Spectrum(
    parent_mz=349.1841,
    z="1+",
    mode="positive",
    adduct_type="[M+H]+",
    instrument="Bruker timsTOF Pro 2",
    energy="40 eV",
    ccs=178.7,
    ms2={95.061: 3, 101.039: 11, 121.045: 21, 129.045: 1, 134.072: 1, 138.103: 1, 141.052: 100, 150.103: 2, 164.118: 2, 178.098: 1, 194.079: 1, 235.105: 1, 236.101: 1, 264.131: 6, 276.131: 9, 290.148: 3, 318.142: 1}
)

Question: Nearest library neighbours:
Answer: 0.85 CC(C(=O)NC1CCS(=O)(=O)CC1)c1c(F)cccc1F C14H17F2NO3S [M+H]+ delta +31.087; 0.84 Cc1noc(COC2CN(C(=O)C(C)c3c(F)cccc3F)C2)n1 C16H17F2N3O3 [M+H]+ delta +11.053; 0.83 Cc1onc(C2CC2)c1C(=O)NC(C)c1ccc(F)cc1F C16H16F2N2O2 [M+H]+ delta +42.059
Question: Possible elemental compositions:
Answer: C15H23F3N4O2 (-1.4 ppm), C18H22F2N4O (+1.9 ppm), C17H26F2O5 (+5.7 ppm); 45 CHNOPSFCl formulas within 10 ppm
Question: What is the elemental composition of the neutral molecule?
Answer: C18H22F2N4O
Question: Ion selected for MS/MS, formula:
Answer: C18H23F2N4O+
Question: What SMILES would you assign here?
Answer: CN1C(=O)CCC(NCCc2ccc(F)cc2F)C1c1ccnn1C
